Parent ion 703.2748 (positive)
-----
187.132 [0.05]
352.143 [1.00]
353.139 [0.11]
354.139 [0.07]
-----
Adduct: [2M+H]+
Formula: C18H17N5O3
Instrument: Bruker timsTOF Pro 2
Collision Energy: 20 eV
Ccs: 264.7
